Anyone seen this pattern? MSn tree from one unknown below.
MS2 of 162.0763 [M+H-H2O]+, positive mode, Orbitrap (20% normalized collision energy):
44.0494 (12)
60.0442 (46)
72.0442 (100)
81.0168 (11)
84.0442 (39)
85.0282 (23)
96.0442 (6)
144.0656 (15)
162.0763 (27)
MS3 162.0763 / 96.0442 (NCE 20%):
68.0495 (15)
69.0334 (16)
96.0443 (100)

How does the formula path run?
C6H12NO4+, minus CH6O3 gives C5H6NO+
- Formula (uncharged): C6H13NO5
- Class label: Organooxygen compounds / Carbohydrates and carbohydrate conjugates
- Elucidated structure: NC1C(O)OC(CO)C(O)C1O
- What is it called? 2-Amino-2-Deoxy-D-Glucopyranose
- Organism(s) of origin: Escherichia coli
